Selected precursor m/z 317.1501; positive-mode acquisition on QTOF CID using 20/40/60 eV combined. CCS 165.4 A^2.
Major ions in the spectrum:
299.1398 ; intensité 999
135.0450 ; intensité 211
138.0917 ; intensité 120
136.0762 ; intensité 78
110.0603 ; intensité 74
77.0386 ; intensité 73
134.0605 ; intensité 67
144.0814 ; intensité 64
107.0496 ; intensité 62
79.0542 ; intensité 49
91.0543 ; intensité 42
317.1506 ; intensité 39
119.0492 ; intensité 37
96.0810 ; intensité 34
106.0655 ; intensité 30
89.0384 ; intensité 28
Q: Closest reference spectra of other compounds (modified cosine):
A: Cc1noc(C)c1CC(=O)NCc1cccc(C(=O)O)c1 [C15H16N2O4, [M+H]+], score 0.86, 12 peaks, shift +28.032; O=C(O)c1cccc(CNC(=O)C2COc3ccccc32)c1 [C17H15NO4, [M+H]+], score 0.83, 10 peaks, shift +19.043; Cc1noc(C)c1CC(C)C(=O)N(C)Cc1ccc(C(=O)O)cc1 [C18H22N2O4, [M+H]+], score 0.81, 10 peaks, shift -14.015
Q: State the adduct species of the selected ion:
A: [M+H]+
Q: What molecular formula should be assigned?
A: C17H20N2O4
Q: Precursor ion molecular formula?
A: C17H21N2O4+
Q: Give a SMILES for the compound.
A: Cc1noc(C)c1CC(C)C(=O)NCc1cccc(C(=O)O)c1
